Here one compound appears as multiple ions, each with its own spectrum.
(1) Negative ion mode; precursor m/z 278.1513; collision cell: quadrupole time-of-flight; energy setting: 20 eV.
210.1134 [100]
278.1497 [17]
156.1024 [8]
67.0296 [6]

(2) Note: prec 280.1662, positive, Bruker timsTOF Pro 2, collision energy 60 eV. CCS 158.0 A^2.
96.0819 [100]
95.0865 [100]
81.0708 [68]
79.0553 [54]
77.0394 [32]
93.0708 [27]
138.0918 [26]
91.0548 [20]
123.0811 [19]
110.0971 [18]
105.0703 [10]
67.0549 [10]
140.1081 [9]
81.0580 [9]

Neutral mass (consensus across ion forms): 279.1586 from 278.1513 as [M-H]-; 279.1589 from 280.1662 as [M+H]+
Question: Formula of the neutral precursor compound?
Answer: C14H21N3O3
Question: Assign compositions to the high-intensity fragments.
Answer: from the [M+H]+ precursor, 96.0819 C6H10N+, 95.0865 C7H11+, 81.0708 C6H9+, 79.0553 C6H7+, 77.0394 C6H5+
Question: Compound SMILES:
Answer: O=C(O)CCC1CCCN(C(=O)CCn2ccnc2)C1
